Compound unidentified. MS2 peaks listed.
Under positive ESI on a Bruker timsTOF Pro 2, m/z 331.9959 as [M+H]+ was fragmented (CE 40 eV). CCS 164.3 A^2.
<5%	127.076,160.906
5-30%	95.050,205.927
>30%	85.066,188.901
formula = C12H14BrNO3S
smiles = COC(=O)CC(NC(=O)c1ccc(Br)s1)C1CC1
name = methyl 3-[(5-bromothiophen-2-yl)formamido]-3-cyclopropylpropanoate
